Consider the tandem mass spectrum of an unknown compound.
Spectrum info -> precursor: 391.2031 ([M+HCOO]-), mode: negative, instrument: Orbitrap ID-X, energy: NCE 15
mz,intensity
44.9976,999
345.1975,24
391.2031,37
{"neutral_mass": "346.2057", "precursor_ion": "C21H28FN2O4-", "formula": "C20H27FN2O2", "rdbe": "8", "groups": "amide, lactam, benzene ring, aryl fluoride", "smiles": "C(CC(=O)NCC1CC(=O)N(Cc2ccc(F)cc2)C1)C1CCCC1"}
